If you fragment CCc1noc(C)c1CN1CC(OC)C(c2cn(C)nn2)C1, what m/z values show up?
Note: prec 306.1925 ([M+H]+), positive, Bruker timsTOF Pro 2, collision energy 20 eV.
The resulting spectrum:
{96.045/28(C5H6NO+)  108.069/2(C6H8N2+)  124.076/14(C7H10NO+)  126.092/3(C7H12NO+)  181.109/6(C8H13N4O+)  183.124/100(C8H15N4O+)  306.193/25(C15H24N5O2+)}
